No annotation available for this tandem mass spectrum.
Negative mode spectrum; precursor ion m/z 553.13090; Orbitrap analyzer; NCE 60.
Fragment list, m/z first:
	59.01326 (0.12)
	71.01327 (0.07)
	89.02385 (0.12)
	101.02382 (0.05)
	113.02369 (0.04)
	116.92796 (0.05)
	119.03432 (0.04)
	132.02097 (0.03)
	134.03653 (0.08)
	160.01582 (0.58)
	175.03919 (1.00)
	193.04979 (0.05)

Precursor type [M+Cl]-; M(neutral) = 553.13090 - 34.9694 = 518.1615 Da.
The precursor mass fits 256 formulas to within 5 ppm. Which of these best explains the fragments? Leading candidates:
C24H24F2N4O7 +0.4 ppm, 98%
C26H30O9S +0.9 ppm, 98%
C22H30O14 -4.0 ppm, 98%
Fragment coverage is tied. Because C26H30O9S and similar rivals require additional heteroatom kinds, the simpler C22H30O14 is chosen (-4.0 ppm; RDBE 8).
Fragments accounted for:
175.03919 C10H7O3-, loss of C12H23ClO11
160.01582 C9H4O3-, loss of C13H26ClO11
134.03653 C8H6O2-, loss of C14H24ClO12
101.02382 C4H5O3-, loss of C18H25ClO11
89.02385 C3H5O3-, loss of C19H25ClO11
71.01327 C3H3O2-, loss of C19H27ClO12
59.01326 C2H3O2-, loss of C20H27ClO12; acetate or sugar cross-ring ion
Product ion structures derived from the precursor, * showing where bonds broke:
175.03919 *C(=O)C=Cc1ccc(O)c(OC)c1
134.03653 *C=Cc1ccc(O)c(O*)c1
101.02382 *C(O)C(O)C(*)CO
71.01327 *C=CC(=O)O*
Conclusion: Sibiricose A5, C22H30O14, COc1cc(C=CC(=O)OC2C(O)C(CO)OC2(CO)OC2OC(CO)C(O)C(O)C2O)ccc1O.
To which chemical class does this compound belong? Cinnamic acids and derivatives / Hydroxycinnamic acids and derivatives
